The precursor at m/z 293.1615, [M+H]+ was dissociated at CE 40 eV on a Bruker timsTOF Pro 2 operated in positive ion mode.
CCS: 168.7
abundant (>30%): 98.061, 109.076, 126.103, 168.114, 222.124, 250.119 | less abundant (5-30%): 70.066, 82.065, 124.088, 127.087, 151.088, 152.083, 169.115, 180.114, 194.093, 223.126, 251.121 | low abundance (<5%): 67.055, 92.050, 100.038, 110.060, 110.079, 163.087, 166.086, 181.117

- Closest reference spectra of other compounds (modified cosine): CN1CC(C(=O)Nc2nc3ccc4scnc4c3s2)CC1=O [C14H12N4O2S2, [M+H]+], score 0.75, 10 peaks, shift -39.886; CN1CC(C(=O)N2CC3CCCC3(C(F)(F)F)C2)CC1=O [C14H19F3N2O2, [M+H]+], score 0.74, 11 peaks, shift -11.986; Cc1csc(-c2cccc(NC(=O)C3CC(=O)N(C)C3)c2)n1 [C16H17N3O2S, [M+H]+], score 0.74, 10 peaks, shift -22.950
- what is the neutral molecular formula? C14H20N4O3
- Best-matching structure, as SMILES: Cc1nc(C2CCN(C(=O)C3CC(=O)N(C)C3)CC2)no1
